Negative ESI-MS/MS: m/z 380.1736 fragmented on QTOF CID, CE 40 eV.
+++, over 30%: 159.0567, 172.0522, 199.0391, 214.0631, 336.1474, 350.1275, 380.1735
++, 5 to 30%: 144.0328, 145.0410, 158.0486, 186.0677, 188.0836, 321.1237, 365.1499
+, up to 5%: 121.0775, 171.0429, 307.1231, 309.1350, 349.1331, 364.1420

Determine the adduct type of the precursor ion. [M-H]-. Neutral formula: C20H23N5O3. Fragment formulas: 214.0631 C11H8N3O2-, 172.0522 C9H6N3O-, 159.0567 C9H7N2O-. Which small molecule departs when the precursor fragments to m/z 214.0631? C9H14N2O. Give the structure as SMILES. C(=O)(c1c2c(nn1C)C(C)OC(C)C2)N(C)Cc1nc2ccccc2c(=O)[nH]1.
